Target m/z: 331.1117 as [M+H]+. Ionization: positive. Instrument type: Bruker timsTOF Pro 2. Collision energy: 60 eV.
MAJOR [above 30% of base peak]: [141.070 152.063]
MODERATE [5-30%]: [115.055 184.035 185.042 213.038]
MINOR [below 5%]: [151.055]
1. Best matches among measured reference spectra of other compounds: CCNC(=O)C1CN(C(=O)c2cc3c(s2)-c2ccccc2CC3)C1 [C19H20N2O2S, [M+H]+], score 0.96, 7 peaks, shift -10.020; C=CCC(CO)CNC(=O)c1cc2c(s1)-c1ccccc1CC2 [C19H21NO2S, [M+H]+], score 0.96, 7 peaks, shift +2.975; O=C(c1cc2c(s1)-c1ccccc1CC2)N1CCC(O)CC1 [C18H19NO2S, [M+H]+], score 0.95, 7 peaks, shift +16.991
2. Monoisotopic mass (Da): 330.1038
3. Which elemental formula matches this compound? C17H18N2O3S
4. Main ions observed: 213.038 C13H9OS+, 185.042 C12H9S+, 184.035 C12H8S+
5. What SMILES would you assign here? C(O)(CNC(=O)c1cc2c(s1)-c1ccccc1CC2)C(=O)NC
